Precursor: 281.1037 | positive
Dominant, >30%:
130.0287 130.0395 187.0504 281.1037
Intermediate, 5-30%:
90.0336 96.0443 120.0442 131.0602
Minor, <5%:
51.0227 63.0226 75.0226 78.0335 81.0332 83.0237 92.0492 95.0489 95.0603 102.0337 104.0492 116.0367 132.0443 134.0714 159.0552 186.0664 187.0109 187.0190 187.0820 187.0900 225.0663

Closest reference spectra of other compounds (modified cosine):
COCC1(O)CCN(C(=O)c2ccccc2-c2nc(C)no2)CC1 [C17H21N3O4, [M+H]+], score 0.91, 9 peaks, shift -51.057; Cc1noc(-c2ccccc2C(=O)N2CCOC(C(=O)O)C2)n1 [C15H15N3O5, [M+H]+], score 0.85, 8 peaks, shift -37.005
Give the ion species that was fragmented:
[M+H]+
What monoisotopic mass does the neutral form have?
280.0960
Formula:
C15H12N4O2
What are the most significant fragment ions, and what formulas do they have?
187.0504 C10H7N2O2+, 131.0602 C8H7N2+, 130.0287 C8H4NO+, 120.0442 C7H6NO+, 90.0336 C6H4N+
What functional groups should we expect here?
amide, benzene ring, pyridine
Assigned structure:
Cc1noc(-c2ccccc2C(=O)Nc2ccncc2)n1
Instrument:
Orbitrap ID-X
CE:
merged NCE 20/30/60
